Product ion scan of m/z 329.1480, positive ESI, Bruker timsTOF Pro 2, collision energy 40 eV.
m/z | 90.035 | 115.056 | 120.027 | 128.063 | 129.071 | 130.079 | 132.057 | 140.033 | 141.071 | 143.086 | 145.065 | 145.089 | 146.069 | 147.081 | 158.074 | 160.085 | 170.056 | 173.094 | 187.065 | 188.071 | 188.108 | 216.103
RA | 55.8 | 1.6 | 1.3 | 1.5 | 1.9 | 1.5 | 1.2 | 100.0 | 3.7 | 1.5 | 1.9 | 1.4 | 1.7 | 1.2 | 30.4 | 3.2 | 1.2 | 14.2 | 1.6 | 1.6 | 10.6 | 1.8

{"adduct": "[M+H]+", "formula": "C16H19F3N2O2", "smiles": "COc1ccc2c(c1)C1(CC1)CN(C(=O)N(C)CC(F)(F)F)C2"}
